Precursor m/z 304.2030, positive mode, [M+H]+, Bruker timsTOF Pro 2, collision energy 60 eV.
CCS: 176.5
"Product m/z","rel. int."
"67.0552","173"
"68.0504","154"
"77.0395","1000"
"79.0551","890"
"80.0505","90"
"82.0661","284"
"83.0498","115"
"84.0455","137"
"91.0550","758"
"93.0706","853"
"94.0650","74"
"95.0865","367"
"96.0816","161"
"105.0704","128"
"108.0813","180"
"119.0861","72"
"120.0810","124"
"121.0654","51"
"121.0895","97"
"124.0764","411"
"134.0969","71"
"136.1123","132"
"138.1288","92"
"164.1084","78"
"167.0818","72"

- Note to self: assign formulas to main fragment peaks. 124.0764 C7H10NO+, 93.0706 C7H9+, 91.0550 C7H7+, 79.0551 C6H7+, 77.0395 C6H5+
- Peak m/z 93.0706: C7H9+
- Going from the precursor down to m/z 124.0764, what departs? C10H16N2O
- What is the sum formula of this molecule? C17H25N3O2
- Rings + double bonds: 7
- Groups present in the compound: urea, piperidine, pyrrolidine
- What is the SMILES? Cc1nc(CCNC(=O)N2C3CCC2CC2(CC2)C3)c(C)o1
